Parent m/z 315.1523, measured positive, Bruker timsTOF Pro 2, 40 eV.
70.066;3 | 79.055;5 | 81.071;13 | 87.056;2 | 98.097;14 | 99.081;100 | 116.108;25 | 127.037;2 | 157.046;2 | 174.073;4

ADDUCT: [M+H]+
FORMULA: C15H20F2N2O3
GROUPS: urea, benzene ring, aryl fluoride
SMILES: CC(NC(=O)NCCOc1ccc(F)c(F)c1)C1CCCO1
